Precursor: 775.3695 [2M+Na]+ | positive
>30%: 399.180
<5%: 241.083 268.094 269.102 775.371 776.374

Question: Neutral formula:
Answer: C22H24N4O2
Question: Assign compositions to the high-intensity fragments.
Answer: 399.180 C22H24N4NaO2+; 269.102 C12H14N4NaO2+
Question: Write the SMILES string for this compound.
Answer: Cc1oc(-c2cnn(C)c2)nc1C(=O)N(C1CC1)C1CCCc2ccccc21
Question: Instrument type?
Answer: Bruker timsTOF Pro 2
Question: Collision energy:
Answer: stepped 20/40/60 eV
Question: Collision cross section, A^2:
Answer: 278.3
